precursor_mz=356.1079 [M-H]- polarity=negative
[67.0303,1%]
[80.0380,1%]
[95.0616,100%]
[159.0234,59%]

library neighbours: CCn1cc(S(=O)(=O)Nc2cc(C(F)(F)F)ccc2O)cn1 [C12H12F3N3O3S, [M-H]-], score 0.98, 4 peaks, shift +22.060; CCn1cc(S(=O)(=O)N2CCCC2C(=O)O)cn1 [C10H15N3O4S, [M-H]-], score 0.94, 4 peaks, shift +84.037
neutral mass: 357.1147
formula: C18H19N3O3S
precursor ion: C18H18N3O3S-
smiles: CCn1cc(S(=O)(=O)Nc2cc(Cc3ccccc3)ccc2O)cn1
instrument: Bruker timsTOF Pro 2
collision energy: 40 eV
ccs: 183.0
